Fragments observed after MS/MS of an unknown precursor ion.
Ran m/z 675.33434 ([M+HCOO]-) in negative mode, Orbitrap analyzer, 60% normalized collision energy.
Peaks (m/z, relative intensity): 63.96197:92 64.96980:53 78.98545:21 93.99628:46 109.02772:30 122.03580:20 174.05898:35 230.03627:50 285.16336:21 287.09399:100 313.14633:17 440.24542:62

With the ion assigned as [M+HCOO]-, the free molecule has mass 675.33434 - 44.9982 = 630.3361.
Filtering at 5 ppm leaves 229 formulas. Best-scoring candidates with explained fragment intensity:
C30H55ClF3N2O2PS -0.2 ppm, 96%
C32H47FN6O4S -0.3 ppm, 100%
C31H55Cl2F3N2OS -0.5 ppm, 96%
C23H49F2N10O4PS -0.5 ppm, 100%
C24H49ClF2N10O3S -0.8 ppm, 89%
Equal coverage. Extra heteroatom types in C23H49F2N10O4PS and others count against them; C32H47FN6O4S stands (-0.3 ppm, RDBE 12).
Interpretation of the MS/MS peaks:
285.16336 C14H25N2O2S-, loss of C19H23FN4O4
174.05898 C7H12NO2S-, loss of C26H36FN5O4
122.03580 C5H4N3O-, loss of C28H44FN3O5S
93.99628 CH4NO2S-, loss of C32H44FN5O4
78.98545 CH3O2S-, loss of C32H45FN6O4
64.96980 HO2S-, loss of C33H47FN6O4
63.96197 O2S-, loss of C33H48FN6O4
Give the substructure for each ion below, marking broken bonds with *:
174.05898 *C1CCC(NS(C)(=O)=O)CC1
93.99628 *NS(C)(=O)=O
78.98545 *S(C)(=O)=O
What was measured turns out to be CC(C)N(C(=O)c1cc(F)ccc1Oc1cncnc1N1CC2(CCN(CC3CCC(NS(C)(=O)=O)CC3)CC2)C1)C(C)C, i.e. C32H47FN6O4S.
